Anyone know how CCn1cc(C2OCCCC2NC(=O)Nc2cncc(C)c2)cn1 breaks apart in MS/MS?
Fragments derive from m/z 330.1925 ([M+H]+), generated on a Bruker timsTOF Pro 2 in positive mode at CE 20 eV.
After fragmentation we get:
strong (>30%): 179.1186 [C10H15N2O+]
medium (5-30%): 135.0561 [C7H7N2O+] 152.0826 [C7H10N3O+] 196.1451 [C10H18N3O+] 234.1237 [C12H16N3O2+] 330.1920 [C17H24N5O2+]
weak (<5%): 100.0765 [C5H10NO+] 109.0767 [C6H9N2+]
